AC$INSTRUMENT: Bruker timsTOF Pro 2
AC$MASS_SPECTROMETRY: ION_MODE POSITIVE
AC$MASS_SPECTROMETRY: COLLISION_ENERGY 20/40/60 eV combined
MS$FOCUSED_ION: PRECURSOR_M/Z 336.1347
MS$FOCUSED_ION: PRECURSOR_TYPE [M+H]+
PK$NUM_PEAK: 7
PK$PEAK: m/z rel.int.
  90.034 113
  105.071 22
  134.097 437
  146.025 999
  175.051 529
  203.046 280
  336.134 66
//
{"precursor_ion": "C19H18N3O3+", "fragments": "203.046 C10H7N2O3+, 175.051 C9H7N2O2+, 146.025 C8H4NO2+, 134.097 C9H12N+", "formula": "C19H17N3O3", "smiles": "O=C(Cn1c(=O)[nH]c2ccccc2c1=O)N1CCc2ccccc2C1", "name": "3-[2-oxo-2-(1,2,3,4-tetrahydroisoquinolin-2-yl)ethyl]-1,2,3,4-tetrahydroquinazoline-2,4-dione"}
